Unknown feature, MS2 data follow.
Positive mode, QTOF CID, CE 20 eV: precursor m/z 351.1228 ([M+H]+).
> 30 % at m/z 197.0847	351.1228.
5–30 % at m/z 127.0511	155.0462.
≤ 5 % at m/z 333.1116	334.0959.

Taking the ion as [M+H]+, the neutral mass is 351.1228 - 1.0073 = 350.1155 Da.
Elemental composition C16H19ClN4O3 (+2.7 ppm, RDBE 9), picked from 101 formulas within 10 ppm.
Identify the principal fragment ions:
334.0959 C16H17ClN3O3+, loss of ammonia (H3N)
197.0847 C10H14ClN2+, loss of C6H6N2O3
127.0511 C5H7N2O2+, loss of C11H13ClN2O
Matched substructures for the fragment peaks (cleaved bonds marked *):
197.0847 *N1CCNCC1c1cccc(Cl)c1
127.0511 *CN1CCC(=O)NC1=O
The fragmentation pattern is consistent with O=C1CCN(CC(=O)N2CCNCC2c2cccc(Cl)c2)C(=O)N1, formula C16H19ClN4O3.
